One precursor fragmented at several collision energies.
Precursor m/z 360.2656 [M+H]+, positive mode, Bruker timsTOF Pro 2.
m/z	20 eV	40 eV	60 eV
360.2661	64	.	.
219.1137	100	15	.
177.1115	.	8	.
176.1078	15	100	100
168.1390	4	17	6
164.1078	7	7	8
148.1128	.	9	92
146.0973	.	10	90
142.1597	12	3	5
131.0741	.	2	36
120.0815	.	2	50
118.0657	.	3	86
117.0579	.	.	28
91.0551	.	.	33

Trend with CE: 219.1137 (C12H15N2O2+) dominant early, 176.1078 (C11H14NO+) dominant late.
Question: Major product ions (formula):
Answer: 219.1137 C12H15N2O2+, 176.1078 C11H14NO+, 168.1390 C10H18NO+, 148.1128 C10H14N+, 146.0973 C10H12N+, 142.1597 C9H20N+, 131.0741 C9H9N+, 120.0815 C8H10N+
Question: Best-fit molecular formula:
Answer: C21H33N3O2
Question: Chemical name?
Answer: 4-tert-butyl-N-{[2-(morpholin-4-yl)phenyl]methyl}piperidine-1-carboxamide
Question: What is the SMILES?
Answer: C1(C(C)(C)C)CCN(C(=O)NCc2ccccc2N2CCOCC2)CC1
